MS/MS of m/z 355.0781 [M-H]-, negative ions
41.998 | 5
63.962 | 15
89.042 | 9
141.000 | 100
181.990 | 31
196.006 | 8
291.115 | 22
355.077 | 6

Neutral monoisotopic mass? 356.0864
Deduce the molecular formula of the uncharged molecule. C15H20N2O4S2
What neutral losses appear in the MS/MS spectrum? O2S (sulfur dioxide) to 291.115
Are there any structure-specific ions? 41.998 = cyanate
What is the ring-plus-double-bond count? 7
Substructure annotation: amide; lactam; sulfonamide; thioether; benzene ring
Structure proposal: CC(C)(C)SCCNC(=O)CN1C(=O)c2ccccc2S1(=O)=O
Instrument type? Orbitrap ID-X
Energy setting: merged NCE 15/20/60
